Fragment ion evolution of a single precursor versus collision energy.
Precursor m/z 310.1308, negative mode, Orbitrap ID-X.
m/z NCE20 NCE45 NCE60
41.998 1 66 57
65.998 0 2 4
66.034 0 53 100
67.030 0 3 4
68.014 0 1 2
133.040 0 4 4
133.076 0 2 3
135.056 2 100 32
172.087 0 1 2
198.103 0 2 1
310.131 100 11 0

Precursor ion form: [M-H]-
Formula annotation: C16H17N5O2
What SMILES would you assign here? O=C(Nc1cnc(CC2CC2)nc1)c1cc(=O)[nH]c(C2CC2)n1
